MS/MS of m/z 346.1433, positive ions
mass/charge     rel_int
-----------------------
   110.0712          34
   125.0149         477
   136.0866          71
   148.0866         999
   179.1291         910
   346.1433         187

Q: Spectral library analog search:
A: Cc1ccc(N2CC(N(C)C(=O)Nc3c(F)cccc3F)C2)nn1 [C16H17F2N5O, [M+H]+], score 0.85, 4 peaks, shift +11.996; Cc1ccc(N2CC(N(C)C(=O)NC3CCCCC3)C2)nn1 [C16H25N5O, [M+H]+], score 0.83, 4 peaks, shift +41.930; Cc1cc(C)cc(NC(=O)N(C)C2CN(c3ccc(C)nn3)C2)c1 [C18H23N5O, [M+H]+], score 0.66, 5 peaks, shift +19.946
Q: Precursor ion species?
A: [M+H]+
Q: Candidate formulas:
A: C14H20F5NO3 (-0.9 ppm), C17H20ClN5O (+1.1 ppm), C22H19NO3 (-1.4 ppm), C16H24ClNO5 (+5.0 ppm); 34 CHNOPSFCl formulas within 5 ppm
Q: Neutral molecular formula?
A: C17H20ClN5O
Q: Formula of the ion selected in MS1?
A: C17H21ClN5O+
Q: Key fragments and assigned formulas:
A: 179.1291 C9H15N4+; 148.0866 C8H10N3+; 125.0149 C7H6Cl+
Q: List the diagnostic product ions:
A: 125.0149 = chlorobenzyl
Q: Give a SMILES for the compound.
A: Cc1ccc(N2CC(N(C)C(=O)NCc3ccc(Cl)cc3)C2)nn1
Q: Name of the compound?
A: 1-[(4-chlorophenyl)methyl]-3-methyl-3-[1-(6-methylpyridazin-3-yl)azetidin-3-yl]urea
Q: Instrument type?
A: Orbitrap ID-X
Q: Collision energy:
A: NCE 30%
